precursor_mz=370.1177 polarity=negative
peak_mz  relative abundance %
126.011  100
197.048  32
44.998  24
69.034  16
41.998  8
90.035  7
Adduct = [M+HCOO]-
Formula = C15H20ClN3O3
Precursor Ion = C16H21ClN3O5-
Fragments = 197.048 C9H10ClN2O-; 126.011 C6H5ClN-; 90.035 C6H4N-; 69.034 C4H5O-; 41.998 CNO-
Groups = amide; alcohol; tertiary amine; benzene ring; piperidine; aryl chloride
Smiles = CC(C(=O)Nc1ccccc1Cl)N1CCC(O)(C(N)=O)CC1
Instrument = Orbitrap ID-X
Collision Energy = NCE 60
